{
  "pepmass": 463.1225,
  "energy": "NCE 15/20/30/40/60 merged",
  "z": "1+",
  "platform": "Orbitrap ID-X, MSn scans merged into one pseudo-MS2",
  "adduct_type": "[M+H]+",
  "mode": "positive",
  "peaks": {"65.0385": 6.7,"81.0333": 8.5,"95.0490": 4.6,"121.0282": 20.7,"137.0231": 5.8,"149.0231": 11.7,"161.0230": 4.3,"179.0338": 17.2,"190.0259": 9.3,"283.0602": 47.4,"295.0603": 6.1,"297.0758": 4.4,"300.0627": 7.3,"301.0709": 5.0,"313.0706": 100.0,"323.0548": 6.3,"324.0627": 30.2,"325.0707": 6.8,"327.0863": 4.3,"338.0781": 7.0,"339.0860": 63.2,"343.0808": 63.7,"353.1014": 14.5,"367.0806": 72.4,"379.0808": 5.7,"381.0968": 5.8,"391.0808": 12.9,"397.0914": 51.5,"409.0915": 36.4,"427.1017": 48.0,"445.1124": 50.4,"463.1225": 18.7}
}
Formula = C22H22O11
Name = Swertiajaponin
Smiles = COc1cc2oc(-c3ccc(O)c(O)c3)cc(=O)c2c(O)c1C1OC(CO)C(O)C(O)C1O
Reported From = Swertia japonica, Swertia leducii and others
